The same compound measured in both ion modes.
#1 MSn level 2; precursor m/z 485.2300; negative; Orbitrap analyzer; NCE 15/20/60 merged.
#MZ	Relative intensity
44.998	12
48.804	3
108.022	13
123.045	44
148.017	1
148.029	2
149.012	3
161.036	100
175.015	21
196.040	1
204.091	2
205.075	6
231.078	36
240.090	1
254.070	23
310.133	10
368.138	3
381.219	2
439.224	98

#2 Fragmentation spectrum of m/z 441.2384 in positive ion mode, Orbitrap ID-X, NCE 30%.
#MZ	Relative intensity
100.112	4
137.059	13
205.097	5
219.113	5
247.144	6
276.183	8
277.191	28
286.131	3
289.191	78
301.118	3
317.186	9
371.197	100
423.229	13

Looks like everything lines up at 440.2318 from 485.2300 as [M+HCOO]-, 440.2311 from 441.2384 as [M+H]+ neutral.
Which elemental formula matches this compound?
C25H32N2O5
Assign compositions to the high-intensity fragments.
from the [M+H]+ precursor, 423.229 C25H31N2O4+, 371.197 C21H27N2O4+, 289.191 C17H25N2O2+, 277.191 C16H25N2O2+, 137.059 C8H9O2+
Structure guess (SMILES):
COc1cccc(OCC(=O)Nc2ccc3c(c2)N(CCC(C)C)C(=O)C(C)(C)CO3)c1
